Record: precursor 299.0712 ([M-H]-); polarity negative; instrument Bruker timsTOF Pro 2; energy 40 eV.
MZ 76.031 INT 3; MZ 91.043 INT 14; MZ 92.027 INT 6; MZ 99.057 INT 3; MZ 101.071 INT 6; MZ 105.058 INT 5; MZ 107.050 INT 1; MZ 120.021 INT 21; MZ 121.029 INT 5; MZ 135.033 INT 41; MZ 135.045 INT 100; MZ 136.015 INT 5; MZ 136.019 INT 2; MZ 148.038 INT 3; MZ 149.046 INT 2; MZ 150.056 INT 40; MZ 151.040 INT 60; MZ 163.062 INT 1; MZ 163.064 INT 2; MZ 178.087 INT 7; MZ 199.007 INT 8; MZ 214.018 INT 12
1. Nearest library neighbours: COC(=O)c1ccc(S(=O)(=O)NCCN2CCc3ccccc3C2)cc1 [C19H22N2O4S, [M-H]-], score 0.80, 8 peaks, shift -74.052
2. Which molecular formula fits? C12H16N2O5S
3. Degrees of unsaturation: 6
4. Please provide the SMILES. CCNC(=O)CNS(=O)(=O)c1ccc(C(=O)OC)cc1
